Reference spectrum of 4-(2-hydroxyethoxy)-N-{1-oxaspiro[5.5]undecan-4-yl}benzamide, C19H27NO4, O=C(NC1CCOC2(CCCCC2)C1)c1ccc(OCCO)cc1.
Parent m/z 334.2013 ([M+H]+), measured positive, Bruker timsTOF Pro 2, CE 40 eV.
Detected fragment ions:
<peaks>
121.0290: 100
165.0550: 91
182.0815: 21
93.0705: 15
135.1174: 10
107.0861: 10
79.0550: 8
109.1016: 7
</peaks>
